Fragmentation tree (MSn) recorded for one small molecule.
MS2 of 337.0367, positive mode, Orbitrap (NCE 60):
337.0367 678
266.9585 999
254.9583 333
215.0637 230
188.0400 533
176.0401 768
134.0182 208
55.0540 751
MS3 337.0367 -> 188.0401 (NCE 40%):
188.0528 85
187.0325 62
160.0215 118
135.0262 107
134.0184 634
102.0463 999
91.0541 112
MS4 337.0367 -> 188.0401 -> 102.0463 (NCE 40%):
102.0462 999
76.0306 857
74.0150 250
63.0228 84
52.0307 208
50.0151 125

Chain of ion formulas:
C15H18BrN2S+ -(C5H10Br)-> C10H8N2S+
{"adduct": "[M+H]+", "formula": "C15H17BrN2S", "smiles": "c1(-c2csc(N3CCCCCC3)n2)ccc(Br)cc1"}
